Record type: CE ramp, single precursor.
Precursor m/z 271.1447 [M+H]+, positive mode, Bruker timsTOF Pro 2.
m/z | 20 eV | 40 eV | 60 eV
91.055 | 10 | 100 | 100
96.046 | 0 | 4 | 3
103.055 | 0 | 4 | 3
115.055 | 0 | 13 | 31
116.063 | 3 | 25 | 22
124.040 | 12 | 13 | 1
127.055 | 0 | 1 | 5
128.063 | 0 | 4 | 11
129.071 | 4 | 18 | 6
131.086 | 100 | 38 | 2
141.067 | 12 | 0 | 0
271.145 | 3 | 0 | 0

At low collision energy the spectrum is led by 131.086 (C10H11+); at high energy, 91.055 (C7H7+) takes over.
Interpreted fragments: 141.067 C6H9N2O2+, 131.086 C10H11+, 129.071 C10H9+, 128.063 C10H8+, 124.040 C6H6NO2+, 116.063 C9H8+, 115.055 C9H7+, 91.055 C7H7+. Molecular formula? C16H18N2O2. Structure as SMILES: CCc1nc(C(=O)NC2CC(c3ccccc3)C2)co1.
